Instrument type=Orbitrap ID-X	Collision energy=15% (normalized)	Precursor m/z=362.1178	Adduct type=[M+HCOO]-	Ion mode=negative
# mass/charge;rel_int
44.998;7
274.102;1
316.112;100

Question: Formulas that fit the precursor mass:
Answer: C16H19N3O2S (-0.6 ppm), C11H22F2NO5P (-2.4 ppm), C18H20ClNO2 (+4.2 ppm), C13H20FN3O3S (-4.2 ppm); 24 CHNOPSFCl formulas within 5 ppm
Question: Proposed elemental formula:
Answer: C16H19N3O2S
Question: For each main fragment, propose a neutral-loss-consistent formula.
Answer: 316.112 C16H18N3O2S-
Question: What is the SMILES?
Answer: CC(=O)NCC(=O)NCc1sc(-c2ccccc2C)nc1C
